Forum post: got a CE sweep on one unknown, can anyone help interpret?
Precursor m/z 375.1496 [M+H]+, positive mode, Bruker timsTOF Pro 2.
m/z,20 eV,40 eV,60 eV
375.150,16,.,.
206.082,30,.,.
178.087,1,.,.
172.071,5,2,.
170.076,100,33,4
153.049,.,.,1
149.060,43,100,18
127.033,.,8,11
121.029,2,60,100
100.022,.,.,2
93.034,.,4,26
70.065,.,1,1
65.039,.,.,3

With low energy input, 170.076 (C7H12N3S+) is the prominent product ion; with high energy input, 121.029 (C7H5O2+) is.
Fragments	206.082 C11H12NO3+, 170.076 C7H12N3S+, 149.060 C9H9O2+, 127.033 C5H7N2S+, 121.029 C7H5O2+, 93.034 C6H5O+
Formula	C18H22N4O3S
Smiles	CCOc1ccc(C(=O)NCC(=O)N2CCN(c3nccs3)CC2)cc1
